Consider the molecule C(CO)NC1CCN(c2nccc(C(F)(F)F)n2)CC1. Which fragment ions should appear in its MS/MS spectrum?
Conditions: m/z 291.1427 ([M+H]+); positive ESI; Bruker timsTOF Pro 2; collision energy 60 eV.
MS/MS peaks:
| m/z | rel. int. | ion |
|---|---|---|
| 79.0295 | 6 | C4H3N2+ |
| 97.0200 | 9 |  |
| 102.0153 | 38 |  |
| 106.0399 | 6 | C5H4N3+ |
| 127.0106 | 5 | C5HF2N2+ |
| 129.0265 | 40 |  |
| 144.0375 | 7 |  |
| 147.0172 | 100 | C5H2F3N2+ |
| 149.0326 | 5 | C5H4F3N2+ |
| 155.0421 | 7 |  |
| 156.0375 | 38 |  |
| 174.0281 | 9 | C6H3F3N3+ |
| 176.0437 | 60 | C6H5F3N3+ |
| 182.0525 | 22 | C8H6F2N3+ |
| 188.0436 | 9 | C7H5F3N3+ |
| 202.0593 | 36 | C8H7F3N3+ |
CCS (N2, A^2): 165.8
